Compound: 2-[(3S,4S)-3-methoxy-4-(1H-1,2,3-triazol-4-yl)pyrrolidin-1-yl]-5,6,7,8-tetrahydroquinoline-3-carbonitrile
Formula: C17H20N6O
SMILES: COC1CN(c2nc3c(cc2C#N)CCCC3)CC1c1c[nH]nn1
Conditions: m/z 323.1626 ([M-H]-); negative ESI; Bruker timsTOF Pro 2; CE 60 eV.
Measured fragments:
(90.034, 106)
(94.041, 982)
(105.047, 314)
(106.040, 55)
(117.045, 149)
(118.043, 78)
(123.045, 330)
(138.066, 186)
(143.062, 89)
(144.056, 93)
(171.094, 178)
(172.089, 1000)
(182.071, 101)
(196.085, 160)
(205.063, 73)
(206.071, 191)
(208.086, 216)
(222.104, 149)
(249.117, 101)
